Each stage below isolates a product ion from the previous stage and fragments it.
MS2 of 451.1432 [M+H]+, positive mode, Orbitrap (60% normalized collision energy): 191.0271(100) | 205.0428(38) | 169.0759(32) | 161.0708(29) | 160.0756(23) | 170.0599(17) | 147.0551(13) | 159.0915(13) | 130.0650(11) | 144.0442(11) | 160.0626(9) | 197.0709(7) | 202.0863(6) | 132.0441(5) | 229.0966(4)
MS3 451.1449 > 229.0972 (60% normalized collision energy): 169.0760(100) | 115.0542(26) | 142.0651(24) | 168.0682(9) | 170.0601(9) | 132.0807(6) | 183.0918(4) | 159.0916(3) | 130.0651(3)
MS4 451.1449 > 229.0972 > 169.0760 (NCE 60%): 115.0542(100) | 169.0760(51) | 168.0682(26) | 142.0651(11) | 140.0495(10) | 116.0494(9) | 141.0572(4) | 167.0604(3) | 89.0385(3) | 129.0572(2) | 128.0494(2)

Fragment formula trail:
C23H23N4O4S+ -(C10H10N2O2S)-> C13H13N2O2+ -(C2H4O2)-> C11H9N2+
Provide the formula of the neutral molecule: C23H22N4O4S. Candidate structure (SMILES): COC(=O)C(Cc1c[nH]c2ccccc12)NC(=O)CSCc1nc(=O)c2ccccc2[nH]1.
